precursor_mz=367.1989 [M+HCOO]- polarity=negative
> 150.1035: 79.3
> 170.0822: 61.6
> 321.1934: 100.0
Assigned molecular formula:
C16H26N4O3
What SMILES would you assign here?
CC(C)(C)c1ncc(NC(=O)NCC2(CCO)CCOC2)cn1
Which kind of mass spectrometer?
Bruker timsTOF Pro 2
Which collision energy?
20 eV
Collision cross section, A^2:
275.7
